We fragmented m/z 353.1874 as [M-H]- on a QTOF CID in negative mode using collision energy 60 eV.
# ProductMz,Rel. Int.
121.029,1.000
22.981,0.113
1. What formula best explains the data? C21H26N2O3
2. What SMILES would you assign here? Cc1ccccc1C(C)(C)CNC(=O)N1CCOc2cc(O)ccc2C1
3. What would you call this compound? 8-hydroxy-N-[2-methyl-2-(2-methylphenyl)propyl]-2,3,4,5-tetrahydro-1,4-benzoxazepine-4-carboxamide
